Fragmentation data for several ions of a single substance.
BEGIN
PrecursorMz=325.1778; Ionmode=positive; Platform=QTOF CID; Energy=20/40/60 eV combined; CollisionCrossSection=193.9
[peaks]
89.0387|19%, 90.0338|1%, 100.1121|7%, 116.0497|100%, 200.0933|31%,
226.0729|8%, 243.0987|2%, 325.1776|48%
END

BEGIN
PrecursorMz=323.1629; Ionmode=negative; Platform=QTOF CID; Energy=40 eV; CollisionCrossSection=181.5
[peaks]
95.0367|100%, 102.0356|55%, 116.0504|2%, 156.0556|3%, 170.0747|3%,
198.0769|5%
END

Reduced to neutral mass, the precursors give 324.1705 from 325.1778 as [M+H]+, 324.1702 from 323.1629 as [M-H]-.
{"formula": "C17H20N6O", "fragments": "from the [M+H]+ precursor, 226.0729 C11H8N5O+; 200.0933 C10H10N5+; 116.0497 C8H6N+; 100.1121 C6H14N+; 89.0387 C7H5+", "name": "1-{1-[(4-cyanophenyl)methyl]-1H-1,2,4-triazol-3-yl}-3-(2-cyclobutylethyl)urea", "smiles": "N#Cc1ccc(Cn2cnc(NC(=O)NCCC3CCC3)n2)cc1"}
